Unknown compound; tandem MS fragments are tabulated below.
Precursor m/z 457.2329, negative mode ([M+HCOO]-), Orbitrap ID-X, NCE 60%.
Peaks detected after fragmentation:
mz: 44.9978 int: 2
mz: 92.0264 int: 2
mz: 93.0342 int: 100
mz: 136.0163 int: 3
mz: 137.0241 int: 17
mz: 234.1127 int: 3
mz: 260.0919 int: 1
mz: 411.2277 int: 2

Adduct [M+HCOO]- -> M = 457.2329 - 44.9982 = 412.2347 Da
34 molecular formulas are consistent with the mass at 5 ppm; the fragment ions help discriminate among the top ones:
C17H29FN8O3 +0.1 ppm, 100%
C15H31F3N8S +0.6 ppm, 100%
C18H33N6O3P -1.2 ppm, 100%
C24H32N2O4 -3.7 ppm, 100%
Equally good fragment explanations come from C24H32N2O4 and C17H29FN8O3. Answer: C24H32N2O4, with -3.7 ppm error and RDBE 10.
Peak-by-peak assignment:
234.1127 C13H16NO3-, loss of C12H17NO3
137.0241 C7H5O3-, loss of C18H28N2O3
136.0163 C7H4O3-, loss of C18H29N2O3
93.0342 C6H5O-, loss of C19H28N2O5
Fragment-to-structure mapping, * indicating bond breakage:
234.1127 *NC1CCC(Oc2ccc(C(=O)O)cc2)CC1
137.0241 *Oc1ccc(C(=O)O)cc1
136.0163 *Oc1ccc(C(=O)O)cc1
93.0342 *Oc1ccc(*)cc1
We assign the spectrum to trans-AUCB, formula C24H32N2O4, SMILES O=C(NC1CCC(Oc2ccc(C(=O)O)cc2)CC1)NC12CC3CC(CC(C3)C1)C2.
Class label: Benzenoids > Benzene and substituted derivatives > Benzoic acids and derivatives
